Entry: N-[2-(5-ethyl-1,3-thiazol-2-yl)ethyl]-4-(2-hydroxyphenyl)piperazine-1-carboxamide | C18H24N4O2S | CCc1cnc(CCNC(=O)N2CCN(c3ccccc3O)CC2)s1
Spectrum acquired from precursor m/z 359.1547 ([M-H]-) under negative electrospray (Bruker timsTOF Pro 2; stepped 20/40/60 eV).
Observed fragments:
{107.038 | 9; 108.045 | 7; 177.104 | 100}
CCS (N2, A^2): 181.3
